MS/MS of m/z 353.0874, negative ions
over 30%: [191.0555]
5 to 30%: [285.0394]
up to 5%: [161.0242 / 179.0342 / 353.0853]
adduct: [M-H]-
formula: C16H18O9
fragments: 285.0394 C15H9O6-, 191.0555 C7H11O6-
np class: Shikimates and Phenylpropanoids; Phenylpropanoids (C6-C3)
smiles: O=C(C=Cc1ccc(O)c(O)c1)OC1(C(=O)O)CC(O)C(O)C(O)C1
name: 1-Caffeoylquinic acid
reported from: Morus alba, Cynara cardunculus, Xanthium strumarium
instrument: Orbitrap ID-X
collision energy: NCE 20
